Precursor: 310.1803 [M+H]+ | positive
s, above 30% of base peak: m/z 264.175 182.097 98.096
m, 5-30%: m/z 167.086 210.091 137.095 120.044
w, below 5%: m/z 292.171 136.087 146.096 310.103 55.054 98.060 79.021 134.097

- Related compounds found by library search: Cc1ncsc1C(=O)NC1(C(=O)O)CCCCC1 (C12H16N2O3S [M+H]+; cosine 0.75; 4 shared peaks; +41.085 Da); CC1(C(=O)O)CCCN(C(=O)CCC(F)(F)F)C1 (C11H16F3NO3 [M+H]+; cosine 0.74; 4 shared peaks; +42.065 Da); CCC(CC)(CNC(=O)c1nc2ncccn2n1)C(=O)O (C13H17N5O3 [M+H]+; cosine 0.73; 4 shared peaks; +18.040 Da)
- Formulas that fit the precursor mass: C20H23NO2 (+0.5 ppm), C13H23N7S (-1.8 ppm), C15H24ClN5 (+3.2 ppm); 11 CHNOPSFCl formulas within 5 ppm
- So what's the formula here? C20H23NO2
- What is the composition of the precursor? C20H24NO2+
- Peak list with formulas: 264.175 C19H22N+, 210.091 C14H12NO+, 182.097 C13H12N+, 167.086 C13H11+, 98.096 C6H12N+
- Instrument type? Orbitrap ID-X
- Collision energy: 30% (normalized)
